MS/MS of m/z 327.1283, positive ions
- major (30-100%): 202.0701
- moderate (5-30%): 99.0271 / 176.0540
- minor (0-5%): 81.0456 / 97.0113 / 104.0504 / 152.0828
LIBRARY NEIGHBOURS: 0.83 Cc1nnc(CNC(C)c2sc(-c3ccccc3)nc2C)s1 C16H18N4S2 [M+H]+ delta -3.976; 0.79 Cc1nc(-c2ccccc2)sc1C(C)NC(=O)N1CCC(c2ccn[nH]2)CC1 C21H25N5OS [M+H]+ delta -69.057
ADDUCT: [M+H]+
NEUTRAL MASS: 326.1201
CANDIDATE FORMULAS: C15H25Cl2FO2 (-1.7 ppm), C17H18N4OS (+2.7 ppm), C13H24ClFN2O2S (-6.4 ppm), C17H15FN4O2 (+9.6 ppm); 53 CHNOPSFCl formulas within 10 ppm
FORMULA: C17H18N4OS
SMILES: Cc1nc(-c2ccccc2)sc1C(C)NC(=O)Cn1cccn1
INSTRUMENT: Bruker timsTOF Pro 2
COLLISION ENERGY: stepped 20/40/60 eV
CCS: 179.2
